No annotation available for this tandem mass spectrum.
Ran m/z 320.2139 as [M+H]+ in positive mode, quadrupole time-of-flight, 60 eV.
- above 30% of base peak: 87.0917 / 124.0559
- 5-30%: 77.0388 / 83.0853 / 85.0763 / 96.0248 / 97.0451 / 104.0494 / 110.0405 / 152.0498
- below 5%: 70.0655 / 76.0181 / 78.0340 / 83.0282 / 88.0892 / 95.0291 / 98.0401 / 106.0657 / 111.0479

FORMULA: C18H26FN3O
SMILES: O=C(CCc1cncc(F)c1)N1CCN(C2CCCCC2)CC1
NAME: 1-(4-cyclohexylpiperazin-1-yl)-3-(5-fluoropyridin-3-yl)propan-1-one
